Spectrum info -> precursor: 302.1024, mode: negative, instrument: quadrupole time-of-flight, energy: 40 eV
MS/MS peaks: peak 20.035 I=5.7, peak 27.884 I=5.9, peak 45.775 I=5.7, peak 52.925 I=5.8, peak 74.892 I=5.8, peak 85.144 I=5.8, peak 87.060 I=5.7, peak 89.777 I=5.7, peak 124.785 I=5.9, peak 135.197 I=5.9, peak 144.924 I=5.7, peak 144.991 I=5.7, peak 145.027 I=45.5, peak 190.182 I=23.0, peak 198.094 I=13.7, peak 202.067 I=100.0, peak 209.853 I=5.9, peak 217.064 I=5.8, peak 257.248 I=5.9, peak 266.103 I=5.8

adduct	[M-H]-
neutral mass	303.1082
candidate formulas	C10H22ClNO7 (+3.9 ppm), C14H16F3NO3 (+4.8 ppm), C11H21Cl2F2N3 (+5.3 ppm), C11H20F3NO3S (-6.3 ppm), C10H23FNO4PS (+9.0 ppm); 43 CHNOPSFCl formulas within 10 ppm
formula	C14H16F3NO3
precursor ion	C14H15F3NO3-
groups	carboxylic acid; amide; benzene ring; trifluoromethyl
smiles	CN(Cc1cccc(C(F)(F)F)c1)C(=O)C(C)(C)C(=O)O
